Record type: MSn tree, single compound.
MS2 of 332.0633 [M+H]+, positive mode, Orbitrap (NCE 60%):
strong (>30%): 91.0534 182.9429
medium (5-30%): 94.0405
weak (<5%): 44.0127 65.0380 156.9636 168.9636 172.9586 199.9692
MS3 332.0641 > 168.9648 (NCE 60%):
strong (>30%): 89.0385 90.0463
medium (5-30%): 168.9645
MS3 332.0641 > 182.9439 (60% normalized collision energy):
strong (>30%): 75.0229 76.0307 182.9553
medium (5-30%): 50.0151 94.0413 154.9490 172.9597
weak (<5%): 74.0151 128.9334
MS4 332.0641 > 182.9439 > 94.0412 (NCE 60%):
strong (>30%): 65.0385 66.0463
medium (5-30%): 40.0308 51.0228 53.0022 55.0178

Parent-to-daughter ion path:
C17H19BrNO+ -(C10H15N)-> C7H4BrO+
{"formula": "C17H18BrNO", "smiles": "c1(C(=O)NCCCCc2ccccc2)cccc(Br)c1"}
